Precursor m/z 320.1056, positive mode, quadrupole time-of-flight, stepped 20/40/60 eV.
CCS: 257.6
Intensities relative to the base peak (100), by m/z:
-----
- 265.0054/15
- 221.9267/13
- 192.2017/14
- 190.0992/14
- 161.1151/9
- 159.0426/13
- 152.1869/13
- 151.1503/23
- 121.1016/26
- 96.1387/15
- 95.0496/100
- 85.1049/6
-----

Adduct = [M+H]+
Formula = C17H18ClNO3
Smiles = o1c(C)ccc1CN(C(=O)COc1ccccc1Cl)C1CC1
